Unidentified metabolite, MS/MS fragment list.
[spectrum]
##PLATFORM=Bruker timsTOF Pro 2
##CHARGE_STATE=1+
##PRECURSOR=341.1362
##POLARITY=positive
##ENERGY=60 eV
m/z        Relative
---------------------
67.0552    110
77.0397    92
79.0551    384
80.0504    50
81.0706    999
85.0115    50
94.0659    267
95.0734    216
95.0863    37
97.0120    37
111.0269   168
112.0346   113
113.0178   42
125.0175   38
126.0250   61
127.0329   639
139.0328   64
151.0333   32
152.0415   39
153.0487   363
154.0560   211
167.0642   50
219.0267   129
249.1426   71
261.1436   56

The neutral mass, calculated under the [M+H]+ assumption, is 341.1362 - 1.0073 = 340.1289 Da.
Accurate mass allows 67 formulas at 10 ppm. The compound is C16H24N2O2S2 (+3.0 ppm, 6 rings plus double bonds).
Fragments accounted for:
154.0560 C7H10N2S+, loss of C9H15O2S
153.0487 C7H9N2S+, loss of C9H16O2S
127.0329 C5H7N2S+, loss of C11H18O2S
81.0706 C6H9+, loss of C10H16N2O2S2
79.0551 C6H7+, loss of C10H18N2O2S2
Fragment-to-structure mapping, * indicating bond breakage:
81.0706 *C1CCC(*)CC1
79.0551 *C1CCC(*)CC1
Verdict: C12CCC(CC1)C(CNc1nc(C3CCS(=O)(=O)C3)cs1)C2 (formula C16H24N2O2S2).
